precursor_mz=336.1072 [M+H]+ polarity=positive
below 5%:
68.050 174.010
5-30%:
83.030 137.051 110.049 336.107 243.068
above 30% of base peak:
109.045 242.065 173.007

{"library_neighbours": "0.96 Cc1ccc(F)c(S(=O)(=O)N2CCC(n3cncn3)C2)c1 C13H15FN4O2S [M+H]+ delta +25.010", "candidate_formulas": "C17H18FNO3S (+2.3 ppm), C15H15F2N5S (-5.1 ppm), C9H17ClF3N5O3 (+8.1 ppm); 71 CHNOPSFCl formulas within 10 ppm", "formula": "C17H18FNO3S", "fragments": "242.065 C11H13FNO2S+; 173.007 C7H6FO2S+; 109.045 C7H6F+", "groups": "sulfonamide; benzene ring; pyrrolidine; aryl fluoride", "smiles": "Cc1ccc(S(=O)(=O)N2CCC(Oc3ccccc3)C2)cc1F", "instrument": "Bruker timsTOF Pro 2", "collision_energy": "20/40/60 eV combined", "ccs": "174.5"}
